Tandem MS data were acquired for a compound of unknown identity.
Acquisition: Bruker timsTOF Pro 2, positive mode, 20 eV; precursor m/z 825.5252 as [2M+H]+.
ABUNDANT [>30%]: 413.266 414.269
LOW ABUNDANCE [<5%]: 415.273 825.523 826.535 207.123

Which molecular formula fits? C22H32N6O2. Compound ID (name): N,N-diethyl-2-phenyl-2-{[(2-{5H,6H,7H,8H,9H-[1,2,4]triazolo[4,3-a]azepin-3-yl}ethyl)carbamoyl]amino}acetamide. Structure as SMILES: CCN(CC)C(=O)C(NC(=O)NCCc1nnc2n1CCCCC2)c1ccccc1.
